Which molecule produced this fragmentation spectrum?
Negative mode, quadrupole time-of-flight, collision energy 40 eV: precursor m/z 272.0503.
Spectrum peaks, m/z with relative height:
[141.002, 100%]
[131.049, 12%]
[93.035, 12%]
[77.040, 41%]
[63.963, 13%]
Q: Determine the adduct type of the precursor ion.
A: [M-H]-
Q: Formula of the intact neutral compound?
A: C13H11N3O2S
Q: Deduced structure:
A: [nH]1cnc2c(NS(=O)(=O)c3ccccc3)cccc12
Q: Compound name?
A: N-(1H-1,3-benzodiazol-4-yl)benzenesulfonamide
